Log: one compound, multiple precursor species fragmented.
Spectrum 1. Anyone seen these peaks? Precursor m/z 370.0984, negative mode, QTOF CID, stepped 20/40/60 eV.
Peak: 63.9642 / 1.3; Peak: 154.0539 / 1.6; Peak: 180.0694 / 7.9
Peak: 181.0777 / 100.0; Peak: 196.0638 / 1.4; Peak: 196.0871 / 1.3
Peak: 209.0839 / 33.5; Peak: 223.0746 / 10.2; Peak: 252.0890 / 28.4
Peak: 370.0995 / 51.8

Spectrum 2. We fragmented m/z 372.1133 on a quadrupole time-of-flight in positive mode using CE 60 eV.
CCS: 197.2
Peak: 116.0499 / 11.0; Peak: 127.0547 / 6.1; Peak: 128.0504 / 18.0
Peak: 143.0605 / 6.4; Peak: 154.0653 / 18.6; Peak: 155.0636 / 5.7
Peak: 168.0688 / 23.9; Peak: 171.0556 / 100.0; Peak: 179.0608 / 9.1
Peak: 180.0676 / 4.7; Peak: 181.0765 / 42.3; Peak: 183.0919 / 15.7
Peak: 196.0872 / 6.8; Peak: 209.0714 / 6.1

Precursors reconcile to 371.1057 from 370.0984 as [M-H]-, 371.1060 from 372.1133 as [M+H]+.
1. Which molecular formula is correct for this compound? C17H17N5O3S
2. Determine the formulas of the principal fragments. from the [M+H]+ precursor, 128.0504 C9H6N+
3. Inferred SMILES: Cc1c(C(=O)NC2CCS(=O)(=O)C2)nnn1-c1cccc2ncccc12
